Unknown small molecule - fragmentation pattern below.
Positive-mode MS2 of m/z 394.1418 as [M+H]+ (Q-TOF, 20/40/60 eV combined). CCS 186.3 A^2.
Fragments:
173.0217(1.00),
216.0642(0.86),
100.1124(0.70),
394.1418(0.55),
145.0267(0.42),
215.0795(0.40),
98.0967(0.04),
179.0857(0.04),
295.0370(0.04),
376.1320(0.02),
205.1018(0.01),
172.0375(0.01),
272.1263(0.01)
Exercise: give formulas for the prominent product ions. 215.0795 C10H10F3N2+; 173.0217 C8H4F3O+; 145.0267 C7H4F3+; 100.1124 C6H14N+; 98.0967 C6H12N+
Ion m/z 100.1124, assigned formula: C6H14N+
Fragment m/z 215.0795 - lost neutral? C6H13NO3S
Formula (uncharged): C16H22F3N3O3S
What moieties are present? amide, sulfonamide, benzene ring, piperidine, trifluoromethyl
Which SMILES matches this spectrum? CC1CCN(S(=O)(=O)NCCNC(=O)c2ccc(C(F)(F)F)cc2)CC1
